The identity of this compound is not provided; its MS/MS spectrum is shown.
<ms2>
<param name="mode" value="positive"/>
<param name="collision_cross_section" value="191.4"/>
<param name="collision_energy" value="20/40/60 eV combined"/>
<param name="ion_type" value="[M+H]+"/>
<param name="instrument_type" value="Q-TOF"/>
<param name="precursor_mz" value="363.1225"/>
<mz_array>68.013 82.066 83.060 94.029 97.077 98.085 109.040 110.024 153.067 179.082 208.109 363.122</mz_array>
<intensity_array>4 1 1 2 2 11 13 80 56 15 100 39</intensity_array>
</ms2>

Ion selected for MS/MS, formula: C17H20ClN4O3+. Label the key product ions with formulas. 179.082 C9H11N2O2+, 153.067 C7H9N2O2+, 110.024 C5H4NO2+, 109.040 C5H5N2O+, 98.085 C5H10N2+, 68.013 C3H2NO+. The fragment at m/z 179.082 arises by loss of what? C8H9ClN2O. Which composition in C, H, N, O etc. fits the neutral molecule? C17H19ClN4O3. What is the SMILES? Cc1ocnc1C(=O)N1CCN(CC(=O)Nc2ccccc2Cl)CC1.
